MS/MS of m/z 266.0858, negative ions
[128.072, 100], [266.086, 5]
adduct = [M-H]-
formula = C13H17NO3S
fragments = 128.072 C6H10NO2-
smiles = Cc1ccc(CC(=O)NC(CC2CC2)C(=O)O)s1
instrument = Bruker timsTOF Pro 2
collision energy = stepped 20/40/60 eV
ccs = 168.8
